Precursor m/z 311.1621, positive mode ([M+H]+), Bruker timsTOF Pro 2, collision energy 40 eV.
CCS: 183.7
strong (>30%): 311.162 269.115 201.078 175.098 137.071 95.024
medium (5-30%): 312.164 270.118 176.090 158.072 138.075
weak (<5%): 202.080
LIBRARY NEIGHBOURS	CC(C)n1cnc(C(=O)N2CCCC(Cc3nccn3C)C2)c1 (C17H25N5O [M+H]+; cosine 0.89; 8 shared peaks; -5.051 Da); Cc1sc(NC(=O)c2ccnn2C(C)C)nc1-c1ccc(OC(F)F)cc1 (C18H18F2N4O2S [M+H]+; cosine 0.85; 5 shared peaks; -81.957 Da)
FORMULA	C16H18N6O
FRAGMENTS	269.115 C13H13N6O+; 201.078 C10H9N4O+; 175.098 C9H11N4+; 158.072 C9H8N3+; 137.071 C7H9N2O+; 95.024 C4H3N2O+
SMILES	CCCn1cc(C(=O)Nc2cccc(-c3nncn3C)c2)cn1
